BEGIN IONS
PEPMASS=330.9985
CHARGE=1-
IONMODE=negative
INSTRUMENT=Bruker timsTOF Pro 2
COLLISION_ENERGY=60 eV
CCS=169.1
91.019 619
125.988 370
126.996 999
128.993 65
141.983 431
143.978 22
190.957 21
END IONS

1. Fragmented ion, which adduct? [M-H]-
2. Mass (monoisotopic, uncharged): 332.0056
3. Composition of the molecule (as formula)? C12H13ClN2O3S2
4. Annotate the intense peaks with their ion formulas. 126.996 C6H4ClO-, 125.988 C6H3ClO-, 91.019 C6H3O-
5. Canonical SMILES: Cc1ncsc1CN(C)S(=O)(=O)c1cccc(Cl)c1O
6. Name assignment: 3-chloro-2-hydroxy-N-methyl-N-[(4-methyl-1,3-thiazol-5-yl)methyl]benzene-1-sulfonamide
